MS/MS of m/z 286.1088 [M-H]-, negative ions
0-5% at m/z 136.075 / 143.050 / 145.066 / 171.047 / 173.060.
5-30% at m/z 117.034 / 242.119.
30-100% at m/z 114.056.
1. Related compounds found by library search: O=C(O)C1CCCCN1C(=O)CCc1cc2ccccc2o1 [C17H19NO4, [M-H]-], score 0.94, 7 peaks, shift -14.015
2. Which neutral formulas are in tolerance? C8H19ClFN5O3 (+0.1 ppm), C16H17NO4 (+1.1 ppm), C16H18ClN3 (-9.9 ppm); 31 CHNOPSFCl formulas within 10 ppm
3. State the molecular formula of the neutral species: C16H17NO4
4. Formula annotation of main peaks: 242.119 C15H16NO2-; 143.050 C10H7O-; 117.034 C8H5O-; 114.056 C5H8NO2-
5. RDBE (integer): 9
6. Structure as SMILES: O=C(O)C1CCCN1C(=O)CCc1cc2ccccc2o1
7. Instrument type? Bruker timsTOF Pro 2
8. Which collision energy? 40 eV
9. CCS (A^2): 172.8
